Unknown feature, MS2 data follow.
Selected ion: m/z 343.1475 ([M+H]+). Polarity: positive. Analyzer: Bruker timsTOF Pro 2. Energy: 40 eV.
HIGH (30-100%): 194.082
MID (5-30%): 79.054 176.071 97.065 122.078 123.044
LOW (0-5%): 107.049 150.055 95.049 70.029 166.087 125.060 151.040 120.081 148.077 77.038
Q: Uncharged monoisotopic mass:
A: 342.1391
Q: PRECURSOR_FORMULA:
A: C16H21F2N2O4+
Q: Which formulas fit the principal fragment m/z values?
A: 122.078 C5H10F2N+; 97.065 C6H9O+; 79.054 C6H7+
Q: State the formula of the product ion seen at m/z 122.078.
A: C5H10F2N+
Q: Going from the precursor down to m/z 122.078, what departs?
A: C11H11NO4
Q: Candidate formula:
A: C16H20F2N2O4
Q: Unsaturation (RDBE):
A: 7
Q: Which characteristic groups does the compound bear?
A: amide, imide
Q: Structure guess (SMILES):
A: C1C(CC(F)F)CN1C(=O)C(C)N1C(=O)C2C3CCC(O3)C2C1=O
